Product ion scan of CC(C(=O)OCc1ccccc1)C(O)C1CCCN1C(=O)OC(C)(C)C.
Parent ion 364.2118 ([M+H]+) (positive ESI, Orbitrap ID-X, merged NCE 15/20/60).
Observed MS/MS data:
moz = [91.0539,110.0961,138.0911,156.1018,264.1595]
y = [98,4,4,9,100]
ann = ["C7H7+","C7H12N+","C8H12NO+","C8H14NO2+","C15H22NO3+"]
